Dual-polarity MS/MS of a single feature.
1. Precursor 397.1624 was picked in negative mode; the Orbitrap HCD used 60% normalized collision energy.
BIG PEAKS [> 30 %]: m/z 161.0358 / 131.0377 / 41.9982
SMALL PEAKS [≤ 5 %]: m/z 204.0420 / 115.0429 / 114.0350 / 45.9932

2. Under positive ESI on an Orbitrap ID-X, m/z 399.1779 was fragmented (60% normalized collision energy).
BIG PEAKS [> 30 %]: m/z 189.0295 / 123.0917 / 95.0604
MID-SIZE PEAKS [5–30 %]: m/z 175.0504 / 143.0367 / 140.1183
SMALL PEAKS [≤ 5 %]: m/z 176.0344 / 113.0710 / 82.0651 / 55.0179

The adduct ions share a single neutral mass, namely 398.1697 from 397.1624 as [M-H]-, 398.1706 from 399.1779 as [M+H]+.
Question: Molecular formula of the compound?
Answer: C19H22N6O4
Question: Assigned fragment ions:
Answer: from the [M+H]+ precursor, 189.0295 C9H5N2O3+; 175.0504 C9H7N2O2+; 140.1183 C7H14N3+; 123.0917 C7H11N2+; 95.0604 C5H7N2+
Question: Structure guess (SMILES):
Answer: Cc1[nH]ncc1CCCNC(=O)CCNC(=O)c1cc2cccc([N+](=O)[O-])c2[nH]1
